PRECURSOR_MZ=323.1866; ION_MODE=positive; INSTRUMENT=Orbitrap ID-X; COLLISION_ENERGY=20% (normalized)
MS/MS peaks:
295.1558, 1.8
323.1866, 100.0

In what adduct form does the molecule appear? [M+H]+
Write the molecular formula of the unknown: C19H22N4O
Enter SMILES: O=c1cccc2n1CC1CC2CN(c2cc(C3CCC3)ncn2)C1
